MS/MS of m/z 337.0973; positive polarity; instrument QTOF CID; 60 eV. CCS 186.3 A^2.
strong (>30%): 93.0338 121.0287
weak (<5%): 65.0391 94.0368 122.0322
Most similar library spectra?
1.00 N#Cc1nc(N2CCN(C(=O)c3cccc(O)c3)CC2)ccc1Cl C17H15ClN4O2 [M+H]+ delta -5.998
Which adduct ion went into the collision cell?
[M+H]+
What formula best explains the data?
C14H16N4O4S
Can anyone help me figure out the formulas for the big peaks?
121.0287 C7H5O2+; 93.0338 C6H5O+; 65.0391 C5H5+
Hydrogen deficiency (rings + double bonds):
9
Molecular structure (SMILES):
n1nc(S(C)(=O)=O)[nH]c1NC(=O)c1ccc(OCC2CC2)cc1
